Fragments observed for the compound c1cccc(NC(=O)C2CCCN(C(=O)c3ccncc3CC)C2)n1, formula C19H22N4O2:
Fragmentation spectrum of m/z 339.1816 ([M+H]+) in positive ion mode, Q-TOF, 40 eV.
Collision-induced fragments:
78.0335 37
79.0542 21
95.0607 96
106.0655 225
116.0496 33
134.0605 999
217.1343 117
245.1288 36
Ion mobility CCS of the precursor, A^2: 178.9
